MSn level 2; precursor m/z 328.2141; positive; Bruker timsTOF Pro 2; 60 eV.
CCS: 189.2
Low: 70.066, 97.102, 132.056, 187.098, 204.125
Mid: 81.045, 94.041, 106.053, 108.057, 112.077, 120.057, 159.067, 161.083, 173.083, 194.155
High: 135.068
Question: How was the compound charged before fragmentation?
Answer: [M+H]+
Question: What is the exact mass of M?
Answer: 327.2059
Question: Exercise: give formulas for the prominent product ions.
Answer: 194.155 C12H20NO+; 161.083 C8H9N4+; 135.068 C6H7N4+; 120.057 C6H6N3+; 106.053 C6H6N2+
Question: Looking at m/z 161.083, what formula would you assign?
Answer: C8H9N4+
Question: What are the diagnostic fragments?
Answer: 70.066 = pyrrolinium (proline/pyrrolidine immonium)
Question: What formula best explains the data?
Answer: C18H25N5O
Question: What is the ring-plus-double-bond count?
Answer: 9
Question: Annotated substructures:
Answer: amide; aniline nitrogen; pyrrolidine; imidazole
Question: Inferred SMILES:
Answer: O=C(CC1CCCCC1)N1CCC(Nc2ccc3nccn3n2)C1
Question: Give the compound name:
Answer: 2-cyclohexyl-1-[3-({imidazo[1,2-b]pyridazin-6-yl}amino)pyrrolidin-1-yl]ethan-1-one
